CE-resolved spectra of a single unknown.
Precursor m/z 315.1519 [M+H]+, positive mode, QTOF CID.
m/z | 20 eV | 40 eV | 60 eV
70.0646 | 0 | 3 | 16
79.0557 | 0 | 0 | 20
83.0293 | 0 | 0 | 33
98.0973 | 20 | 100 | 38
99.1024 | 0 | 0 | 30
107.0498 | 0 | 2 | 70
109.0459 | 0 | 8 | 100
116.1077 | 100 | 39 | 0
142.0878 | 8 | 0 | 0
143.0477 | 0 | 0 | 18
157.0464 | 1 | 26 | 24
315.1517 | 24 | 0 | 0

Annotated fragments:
157.0464 C8H7F2O+; 116.1077 C6H14NO+; 98.0973 C6H12N+; 70.0646 C4H8N+
Best-fit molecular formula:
C15H20F2N2O3
In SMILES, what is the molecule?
CC1CN(C(=O)NCc2cccc(OC(F)F)c2)CC(C)O1
Name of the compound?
N-{[3-(difluoromethoxy)phenyl]methyl}-2,6-dimethylmorpholine-4-carboxamide
